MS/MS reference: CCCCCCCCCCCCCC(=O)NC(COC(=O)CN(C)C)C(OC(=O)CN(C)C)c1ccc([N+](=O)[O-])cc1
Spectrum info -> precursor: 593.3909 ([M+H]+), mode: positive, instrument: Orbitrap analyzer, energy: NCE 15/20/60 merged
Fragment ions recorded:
**major, > 30 %** 58.065 [C3H8N+], 104.070 [C4H10NO2+], 131.049, 132.057, 490.327 [C27H44N3O5+]
**moderate, 5–30 %** 78.046 [C6H6+], 103.054, 104.062, 106.041, 131.073, 136.039 [C7H6NO2+], 387.265 [C23H35N2O3+]
